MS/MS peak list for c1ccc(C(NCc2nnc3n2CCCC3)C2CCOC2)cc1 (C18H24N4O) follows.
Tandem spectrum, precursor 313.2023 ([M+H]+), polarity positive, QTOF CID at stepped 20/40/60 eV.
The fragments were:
+++, above 30% of base peak:
313.203; 153.114; 124.088; 91.055; 136.088; 143.086
++, 5-30%:
128.063; 120.082
